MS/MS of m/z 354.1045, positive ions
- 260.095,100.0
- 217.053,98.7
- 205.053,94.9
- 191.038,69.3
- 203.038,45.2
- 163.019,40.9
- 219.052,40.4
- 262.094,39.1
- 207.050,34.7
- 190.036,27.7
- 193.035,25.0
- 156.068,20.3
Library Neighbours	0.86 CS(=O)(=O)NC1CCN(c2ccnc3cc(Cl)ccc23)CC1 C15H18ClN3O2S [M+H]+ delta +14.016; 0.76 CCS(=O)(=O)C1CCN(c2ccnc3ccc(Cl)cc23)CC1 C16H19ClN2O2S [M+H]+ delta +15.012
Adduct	[M+H]+
Neutral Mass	353.0965
Formula	C16H20ClN3O2S
Smiles	CCS(=O)(=O)NC1CCN(c2ccnc3cc(Cl)ccc23)CC1
Name	N-[1-(7-chloroquinolin-4-yl)piperidin-4-yl]ethane-1-sulfonamide
Instrument	Bruker timsTOF Pro 2
Collision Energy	60 eV
Ccs	182.4
